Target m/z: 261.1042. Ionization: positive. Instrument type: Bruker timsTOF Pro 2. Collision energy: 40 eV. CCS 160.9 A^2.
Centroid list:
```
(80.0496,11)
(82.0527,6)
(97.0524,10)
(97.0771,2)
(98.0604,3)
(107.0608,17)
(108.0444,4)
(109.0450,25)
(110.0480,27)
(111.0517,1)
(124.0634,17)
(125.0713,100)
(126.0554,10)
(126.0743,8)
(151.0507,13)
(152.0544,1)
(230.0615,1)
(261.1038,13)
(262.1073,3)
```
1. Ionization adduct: [M+H]+
2. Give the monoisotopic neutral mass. 260.0961
3. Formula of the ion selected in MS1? C14H14FN2O2+
4. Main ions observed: 151.0507 C7H7N2O2+; 125.0713 C6H9N2O+; 124.0634 C6H8N2O+; 110.0480 C5H6N2O+; 109.0450 C7H6F+; 107.0608 C6H7N2+; 82.0527 C4H6N2+; 80.0496 C5H6N+
5. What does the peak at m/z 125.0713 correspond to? C6H9N2O+
6. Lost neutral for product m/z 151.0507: C7H7F
7. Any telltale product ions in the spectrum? 109.0450 = fluorobenzyl
8. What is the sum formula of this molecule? C14H13FN2O2
9. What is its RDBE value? 9
10. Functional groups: amide; benzene ring; pyridine; aryl fluoride
11. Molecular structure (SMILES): Cn1cc(NC(=O)Cc2ccccc2F)ccc1=O
